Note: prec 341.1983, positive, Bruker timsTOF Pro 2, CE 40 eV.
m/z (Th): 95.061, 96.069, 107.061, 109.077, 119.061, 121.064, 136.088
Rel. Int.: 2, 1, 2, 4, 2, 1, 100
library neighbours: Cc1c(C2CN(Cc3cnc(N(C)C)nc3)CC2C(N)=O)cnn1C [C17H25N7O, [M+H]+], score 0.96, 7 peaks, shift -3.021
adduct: [M+H]+
formula: C19H24N4O2
smiles: C1(c2cccc3c2OCCO3)CCCN1Cc1cnc(N(C)C)nc1
